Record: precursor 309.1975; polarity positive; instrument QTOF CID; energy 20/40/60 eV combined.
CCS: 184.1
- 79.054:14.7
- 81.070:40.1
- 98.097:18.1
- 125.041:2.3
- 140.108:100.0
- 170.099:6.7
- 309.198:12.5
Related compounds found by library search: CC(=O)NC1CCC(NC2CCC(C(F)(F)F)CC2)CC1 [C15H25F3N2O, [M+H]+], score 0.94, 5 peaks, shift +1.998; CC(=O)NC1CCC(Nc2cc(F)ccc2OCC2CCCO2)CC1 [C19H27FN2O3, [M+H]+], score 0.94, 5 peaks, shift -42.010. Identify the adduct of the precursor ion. [M+H]+. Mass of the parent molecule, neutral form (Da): 308.1900. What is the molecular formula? C17H25FN2O2. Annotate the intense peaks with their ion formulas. 170.099 C9H13FNO+; 140.108 C8H14NO+; 98.097 C6H12N+; 81.070 C6H9+; 79.054 C6H7+. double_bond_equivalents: 6. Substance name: N-(4-{[1-(4-fluorophenoxy)propan-2-yl]amino}cyclohexyl)acetamide. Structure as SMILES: CC(=O)NC1CCC(NC(C)COc2ccc(F)cc2)CC1.
